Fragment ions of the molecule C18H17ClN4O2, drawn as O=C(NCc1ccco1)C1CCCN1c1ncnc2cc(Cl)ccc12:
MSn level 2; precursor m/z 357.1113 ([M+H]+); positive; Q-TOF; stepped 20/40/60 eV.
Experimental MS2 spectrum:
81.0342 7 C5H5O+
164.0140 15
178.0299 10
204.0331 42 C10H7ClN3+
205.0406 31
232.0644 26 C12H11ClN3+
234.0760 6
357.1130 100 C18H18ClN4O2+
